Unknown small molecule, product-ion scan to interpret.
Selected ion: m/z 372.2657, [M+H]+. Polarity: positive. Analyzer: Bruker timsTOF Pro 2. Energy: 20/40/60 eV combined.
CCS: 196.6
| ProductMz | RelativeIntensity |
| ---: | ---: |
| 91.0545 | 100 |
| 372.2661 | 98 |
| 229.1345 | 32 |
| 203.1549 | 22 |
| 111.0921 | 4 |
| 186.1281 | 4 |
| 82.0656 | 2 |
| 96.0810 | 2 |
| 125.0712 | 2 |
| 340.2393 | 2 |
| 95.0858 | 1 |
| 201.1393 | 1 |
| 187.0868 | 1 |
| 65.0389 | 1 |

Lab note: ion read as [M+H]+, so M = 372.2657 - 1.0073 = 371.2584 Da.
For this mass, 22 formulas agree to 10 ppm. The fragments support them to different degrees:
C15H33N9S +1.2 ppm, 76%
C22H33N3O2 +3.1 ppm, 99%
C17H34ClN7 +5.4 ppm, 82%
C17H31F2N7 -6.7 ppm, 78%
C15H30FN9O +7.2 ppm, 78%
The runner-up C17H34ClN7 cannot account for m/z 340.2393, which C22H33N3O2 explains as C21H30N3O+.
C22H33N3O2 accounts for the largest share of fragment intensity and is selected (+3.1 ppm, RDBE 8).
Interpreting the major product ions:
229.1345 C14H17N2O+, loss of C8H17NO
203.1549 C13H19N2+, loss of C9H15NO2
186.1281 C13H16N+, loss of C9H18N2O2
111.0921 C6H11N2+, loss of C16H23NO2
91.0545 C7H7+, loss of C15H27N3O2; benzyl/tropylium
Annotated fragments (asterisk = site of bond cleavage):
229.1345 *C(=O)N1CC2CCN(Cc3ccccc3)C2C1
203.1549 *N1CC2CCN(Cc3ccccc3)C2C1
186.1281 *CC1CCN(Cc2ccccc2)C1C*
111.0921 *N1CC2CCN(*)C2C1
Spectrum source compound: COC1CCC(CNC(=O)N2CC3CCN(Cc4ccccc4)C3C2)CC1, C22H33N3O2.
